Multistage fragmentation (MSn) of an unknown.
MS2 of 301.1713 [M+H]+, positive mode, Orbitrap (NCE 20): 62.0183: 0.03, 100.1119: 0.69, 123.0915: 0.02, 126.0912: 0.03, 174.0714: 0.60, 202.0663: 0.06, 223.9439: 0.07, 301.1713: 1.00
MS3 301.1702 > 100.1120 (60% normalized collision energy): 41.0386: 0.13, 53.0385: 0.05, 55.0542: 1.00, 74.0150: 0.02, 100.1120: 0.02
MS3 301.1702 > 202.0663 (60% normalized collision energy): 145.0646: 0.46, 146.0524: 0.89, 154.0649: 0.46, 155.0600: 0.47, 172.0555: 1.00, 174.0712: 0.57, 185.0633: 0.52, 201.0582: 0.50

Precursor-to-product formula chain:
C18H22FN2O+ -(C12H8FNO)-> C6H14N+
C18H22FN2O+ -(C6H13N)-> C12H9FNO+
- Formula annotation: C18H21FN2O
- Predicted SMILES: CC1CCCN(C(=O)Cc2cccn2-c2ccc(F)cc2)C1
- Exam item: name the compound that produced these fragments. 2-[1-(4-FLUOROPHENYL)-1H-PYRROL-2-YL]-1-(3-METHYLPIPERIDIN-1-YL)ETHAN-1-ONE
